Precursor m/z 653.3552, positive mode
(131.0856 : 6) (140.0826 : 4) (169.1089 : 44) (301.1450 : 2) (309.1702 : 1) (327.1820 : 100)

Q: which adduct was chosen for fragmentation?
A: [2M+H]+
Q: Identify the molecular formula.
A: C18H22N4O2
Q: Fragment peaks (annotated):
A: 327.1820 C18H23N4O2+; 169.1089 C7H13N4O+; 140.0826 C6H10N3O+; 131.0856 C10H11+
Q: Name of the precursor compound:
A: 5-{1-[2-(3-cyclopropylphenyl)acetyl]piperidin-3-yl}-2,3-dihydro-1H-1,2,4-triazol-3-one
Q: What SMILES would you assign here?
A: O=C(Cc1cccc(C2CC2)c1)N1CCCC(c2nc(=O)[nH][nH]2)C1
Q: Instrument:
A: Bruker timsTOF Pro 2
Q: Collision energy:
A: 20/40/60 eV combined
Q: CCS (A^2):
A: 240.6
